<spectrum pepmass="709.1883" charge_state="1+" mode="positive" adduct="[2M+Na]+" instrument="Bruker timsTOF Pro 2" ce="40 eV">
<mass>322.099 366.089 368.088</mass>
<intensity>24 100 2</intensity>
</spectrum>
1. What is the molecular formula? C17H17N3O3S
2. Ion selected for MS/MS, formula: C34H34N6NaO6S2+
3. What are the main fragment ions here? 322.099 C16H17N3NaOS+
4. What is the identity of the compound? N-methyl-N-[(2-methylphenyl)methyl]-2-[2-oxo-5-(thiophen-2-yl)-2,3-dihydro-1,3,4-oxadiazol-3-yl]acetamide
5. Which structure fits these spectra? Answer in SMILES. Cc1ccccc1CN(C)C(=O)Cn1nc(-c2cccs2)oc1=O
